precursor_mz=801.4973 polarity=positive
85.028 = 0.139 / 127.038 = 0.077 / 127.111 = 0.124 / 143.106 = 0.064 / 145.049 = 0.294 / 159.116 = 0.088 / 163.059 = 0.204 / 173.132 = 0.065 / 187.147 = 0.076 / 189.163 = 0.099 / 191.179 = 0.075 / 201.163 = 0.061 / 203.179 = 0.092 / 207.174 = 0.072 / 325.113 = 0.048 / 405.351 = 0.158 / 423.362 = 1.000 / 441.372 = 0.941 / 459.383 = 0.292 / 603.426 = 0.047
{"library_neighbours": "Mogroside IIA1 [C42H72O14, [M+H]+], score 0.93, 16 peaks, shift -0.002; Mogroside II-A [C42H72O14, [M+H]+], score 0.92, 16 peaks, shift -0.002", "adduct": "[M+H]+", "formula": "C42H72O14", "precursor_ion": "C42H73O14+", "fragments": "441.372 C30H49O2+; 423.362 C30H47O+; 145.049 C6H9O4+", "class": "Lipids and lipid-like molecules > Steroids and steroid derivatives > Steroidal glycosides", "smiles": "CC(CCC(O)C(C)(C)O)C1CCC2(C)C3CC=C4C(CCC(OC5OC(COC6OC(CO)C(O)C(O)C6O)C(O)C(O)C5O)C4(C)C)C3(C)C(O)CC12C", "name": "Mogroside II-A2", "instrument": "Orbitrap ID-X", "collision_energy": "NCE 20"}
